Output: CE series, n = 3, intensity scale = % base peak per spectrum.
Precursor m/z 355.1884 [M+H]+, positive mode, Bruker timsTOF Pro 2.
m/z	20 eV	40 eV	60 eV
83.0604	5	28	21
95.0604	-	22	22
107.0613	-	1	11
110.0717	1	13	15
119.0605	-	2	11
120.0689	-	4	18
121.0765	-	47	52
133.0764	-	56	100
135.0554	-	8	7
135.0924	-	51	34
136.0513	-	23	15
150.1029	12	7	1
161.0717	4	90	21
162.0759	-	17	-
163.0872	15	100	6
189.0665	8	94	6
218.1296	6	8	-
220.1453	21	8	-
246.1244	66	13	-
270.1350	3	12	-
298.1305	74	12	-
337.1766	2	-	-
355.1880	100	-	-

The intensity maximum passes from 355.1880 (C18H23N6O2+) at low energy to 133.0764 (C8H9N2+) at high energy.
Top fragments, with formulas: 298.1305 C15H16N5O2+, 270.1350 C14H16N5O+, 246.1244 C13H16N3O2+, 220.1453 C12H18N3O+, 189.0665 C10H9N2O2+, 163.0872 C9H11N2O+, 161.0717 C9H9N2O+, 150.1029 C8H12N3+. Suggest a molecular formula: C18H22N6O2. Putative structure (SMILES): Cc1ncc(NC(=O)C2CCC(=O)N(C3CC3)C2c2nccn2C)cn1. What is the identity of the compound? (2S,3S)-1-cyclopropyl-2-(1-methyl-1H-imidazol-2-yl)-N-(2-methylpyrimidin-5-yl)-6-oxopiperidine-3-carboxamide.
